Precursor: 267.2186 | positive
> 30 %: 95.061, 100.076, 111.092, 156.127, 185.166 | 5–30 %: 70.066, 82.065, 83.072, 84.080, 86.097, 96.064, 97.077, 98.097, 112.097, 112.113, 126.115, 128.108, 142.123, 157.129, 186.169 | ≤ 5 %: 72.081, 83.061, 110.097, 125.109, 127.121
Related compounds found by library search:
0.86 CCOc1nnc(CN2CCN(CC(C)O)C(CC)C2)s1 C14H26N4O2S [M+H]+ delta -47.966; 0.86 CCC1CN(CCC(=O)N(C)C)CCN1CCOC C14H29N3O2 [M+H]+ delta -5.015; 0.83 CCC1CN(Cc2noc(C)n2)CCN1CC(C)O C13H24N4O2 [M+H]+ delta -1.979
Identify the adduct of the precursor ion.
[M+H]+
Neutral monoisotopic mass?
266.2107
Possible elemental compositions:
C11H27FN4O2 (-1.8 ppm), C14H26N4O (+2.5 ppm), C7H23FN10 (+8.3 ppm)
MolecularFormula:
C14H26N4O
Formula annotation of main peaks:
185.166 C10H21N2O+, 156.127 C8H16N2O+, 111.092 C6H11N2+, 100.076 C5H10NO+, 95.061 C5H7N2+
Loss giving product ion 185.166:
C4H6N2
Chemical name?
1-{2-ethyl-4-[(1-methyl-1H-imidazol-2-yl)methyl]piperazin-1-yl}propan-2-ol
Which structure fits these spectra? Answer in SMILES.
CCC1CN(Cc2nccn2C)CCN1CC(C)O
Which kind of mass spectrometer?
Bruker timsTOF Pro 2
CE:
40 eV
Collision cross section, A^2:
158.9
